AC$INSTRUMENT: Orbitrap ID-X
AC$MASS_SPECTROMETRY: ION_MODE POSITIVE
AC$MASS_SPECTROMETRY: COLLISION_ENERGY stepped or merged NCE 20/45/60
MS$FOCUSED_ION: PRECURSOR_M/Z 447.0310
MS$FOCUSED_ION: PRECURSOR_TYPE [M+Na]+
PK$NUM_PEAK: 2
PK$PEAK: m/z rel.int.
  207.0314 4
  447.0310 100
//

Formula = C21H17BrN2O3
Fragments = 207.0314 C13H5NO2+
Smiles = O=C(c1ccco1)N1CCCc2ccc(NC(=O)c3ccccc3Br)cc21
